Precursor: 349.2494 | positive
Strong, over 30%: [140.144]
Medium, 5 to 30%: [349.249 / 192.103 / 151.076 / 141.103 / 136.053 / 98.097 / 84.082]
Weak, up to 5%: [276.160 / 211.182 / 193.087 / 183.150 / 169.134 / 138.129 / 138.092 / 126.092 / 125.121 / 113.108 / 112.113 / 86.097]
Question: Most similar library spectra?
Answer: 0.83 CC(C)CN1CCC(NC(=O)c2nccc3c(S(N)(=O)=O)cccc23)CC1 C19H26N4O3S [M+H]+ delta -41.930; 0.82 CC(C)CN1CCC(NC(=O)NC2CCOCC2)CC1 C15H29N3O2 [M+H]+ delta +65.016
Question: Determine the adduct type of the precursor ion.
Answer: [M+H]+
Question: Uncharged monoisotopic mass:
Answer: 348.2413
Question: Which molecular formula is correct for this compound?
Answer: C20H32N2O3
Question: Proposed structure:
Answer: COc1cc(C)ccc1OCCC(=O)NC1CCN(CC(C)C)CC1
Question: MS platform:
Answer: Bruker timsTOF Pro 2
Question: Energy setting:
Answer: 40 eV
Question: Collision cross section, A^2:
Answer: 188.3
